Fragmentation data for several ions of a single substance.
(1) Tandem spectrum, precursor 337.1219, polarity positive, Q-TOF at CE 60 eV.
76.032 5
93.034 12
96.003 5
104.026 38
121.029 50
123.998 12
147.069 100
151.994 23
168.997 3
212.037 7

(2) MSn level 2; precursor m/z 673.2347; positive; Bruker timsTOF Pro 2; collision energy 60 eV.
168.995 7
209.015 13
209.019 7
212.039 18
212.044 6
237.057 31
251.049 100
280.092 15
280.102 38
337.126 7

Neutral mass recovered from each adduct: 336.1146 from 337.1219 as [M+H]+; 336.1137 from 673.2347 as [2M+H]+.
Determine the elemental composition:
C16H20N2O4S
Which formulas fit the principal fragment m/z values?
from the [2M+H]+ precursor, 251.049 C11H11N2O3S+; 237.057 C12H13O3S+; 168.995 C7H5O3S+
2D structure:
O=C1CN(C(=O)c2ccc(S(=O)(=O)C3CCCC3)cc2)CCN1
Name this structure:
4-[4-(cyclopentanesulfonyl)benzoyl]piperazin-2-one
